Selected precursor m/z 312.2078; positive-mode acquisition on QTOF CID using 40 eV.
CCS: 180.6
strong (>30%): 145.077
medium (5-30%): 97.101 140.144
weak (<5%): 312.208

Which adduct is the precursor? [M+H]+. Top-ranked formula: C19H25N3O. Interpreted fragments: 145.077 C9H9N2+; 140.144 C9H18N+; 97.101 C7H13+. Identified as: N-(3-methylcyclohexyl)-2-(2-phenyl-1H-imidazol-1-yl)propanamide. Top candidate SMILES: CC1CCCC(NC(=O)C(C)n2ccnc2-c2ccccc2)C1.
